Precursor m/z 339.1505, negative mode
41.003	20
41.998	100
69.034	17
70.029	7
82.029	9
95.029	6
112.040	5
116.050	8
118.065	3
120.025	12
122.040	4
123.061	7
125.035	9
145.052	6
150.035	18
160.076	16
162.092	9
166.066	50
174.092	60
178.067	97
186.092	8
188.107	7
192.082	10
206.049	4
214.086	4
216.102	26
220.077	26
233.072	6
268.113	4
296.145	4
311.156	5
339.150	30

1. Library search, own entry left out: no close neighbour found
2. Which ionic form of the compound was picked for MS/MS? [M-H]-
3. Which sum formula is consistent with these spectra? C20H21FN2O2
4. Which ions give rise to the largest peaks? 216.102 C13H14NO2-; 174.092 C11H12NO-; 69.034 C4H5O-; 41.998 CNO-; 41.003 C2HO-
5. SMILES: C(c1ccc(C)cc1)N1CC(C(=O)CNc2ccc(F)cc2)CC1=O
6. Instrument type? Orbitrap ID-X
7. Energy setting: NCE 45
